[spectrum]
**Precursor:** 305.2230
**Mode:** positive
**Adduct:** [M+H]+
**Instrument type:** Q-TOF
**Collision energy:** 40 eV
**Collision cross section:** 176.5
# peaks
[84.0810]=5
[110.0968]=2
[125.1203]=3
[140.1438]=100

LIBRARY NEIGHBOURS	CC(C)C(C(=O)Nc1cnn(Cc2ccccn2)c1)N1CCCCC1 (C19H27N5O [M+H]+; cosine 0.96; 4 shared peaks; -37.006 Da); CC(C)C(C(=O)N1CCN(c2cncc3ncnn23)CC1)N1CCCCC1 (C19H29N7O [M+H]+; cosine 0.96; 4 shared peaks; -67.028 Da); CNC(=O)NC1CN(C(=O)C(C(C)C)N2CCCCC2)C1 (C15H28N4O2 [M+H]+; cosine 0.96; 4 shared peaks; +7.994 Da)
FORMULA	C18H28N2O2
FRAGMENTS	140.1438 C9H18N+, 84.0810 C5H10N+
SMILES	CC(C)C(C(=O)NCc1cccc(CO)c1)N1CCCCC1
